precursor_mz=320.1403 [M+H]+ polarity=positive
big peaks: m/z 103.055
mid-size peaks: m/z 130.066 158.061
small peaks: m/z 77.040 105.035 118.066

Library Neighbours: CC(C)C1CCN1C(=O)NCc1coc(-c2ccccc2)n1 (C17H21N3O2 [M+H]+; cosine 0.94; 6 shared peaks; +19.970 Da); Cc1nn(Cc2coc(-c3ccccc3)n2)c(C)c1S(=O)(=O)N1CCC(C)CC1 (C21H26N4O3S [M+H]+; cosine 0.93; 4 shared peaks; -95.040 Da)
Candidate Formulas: C8H22FN5O5S (+1.4 ppm), C19H17N3O2 (+3.0 ppm), C14H15F2N7 (-8.4 ppm); 44 CHNOPSFCl formulas within 10 ppm
Formula: C19H17N3O2
Precursor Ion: C19H18N3O2+
Fragments: 158.061 C10H8NO+, 130.066 C9H8N+, 103.055 C8H7+
Diagnostic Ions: 77.040 = phenyl
Smiles: NC(=O)C1Cc2ccccc2N1Cc1coc(-c2ccccc2)n1
Instrument: Bruker timsTOF Pro 2
Collision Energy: 40 eV
Ccs: 174.3
